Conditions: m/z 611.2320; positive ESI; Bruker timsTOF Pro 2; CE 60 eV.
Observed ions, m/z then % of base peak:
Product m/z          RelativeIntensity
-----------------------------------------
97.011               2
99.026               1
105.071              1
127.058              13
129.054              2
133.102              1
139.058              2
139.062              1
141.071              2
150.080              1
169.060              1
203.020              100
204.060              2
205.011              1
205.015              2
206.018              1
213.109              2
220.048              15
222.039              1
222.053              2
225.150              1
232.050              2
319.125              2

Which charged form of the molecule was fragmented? [2M+H]+
Which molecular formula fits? C13H23NO3S2
Molecular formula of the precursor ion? C26H47N2O6S4+
For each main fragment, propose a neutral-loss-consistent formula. 220.048 C8H14NO2S2+, 203.020 C8H11O2S2+, 127.058 C7H11S+
What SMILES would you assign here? CC(C)C(CO)NS(=O)(=O)c1ccc(C(C)(C)C)s1
